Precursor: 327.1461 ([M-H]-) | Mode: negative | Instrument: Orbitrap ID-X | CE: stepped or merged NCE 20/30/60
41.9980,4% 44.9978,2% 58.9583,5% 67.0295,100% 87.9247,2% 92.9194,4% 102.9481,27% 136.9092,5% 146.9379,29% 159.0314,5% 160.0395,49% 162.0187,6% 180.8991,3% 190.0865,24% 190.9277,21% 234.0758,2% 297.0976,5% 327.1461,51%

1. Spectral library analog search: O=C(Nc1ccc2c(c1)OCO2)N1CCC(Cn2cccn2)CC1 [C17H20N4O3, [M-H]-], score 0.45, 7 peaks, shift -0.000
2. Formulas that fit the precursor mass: C15H22F2N4S (+0.2 ppm), C17H20N4O3 (-0.5 ppm), C17H28O2S2 (+0.9 ppm); 23 CHNOPSFCl formulas within 5 ppm
3. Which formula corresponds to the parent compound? C17H20N4O3
4. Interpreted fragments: 190.0865 C11H12NO2-, 67.0295 C3H3N2-, 41.9980 CNO-
5. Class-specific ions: 41.9980 = cyanate
6. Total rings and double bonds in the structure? 10
7. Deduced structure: COc1ccc(OC)c2c1cc(C(=O)NCCn1ccnc1)n2C
8. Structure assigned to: N-[2-(1H-imidazol-1-yl)ethyl]-4,7-dimethoxy-1-methyl-1H-indole-2-carboxamide
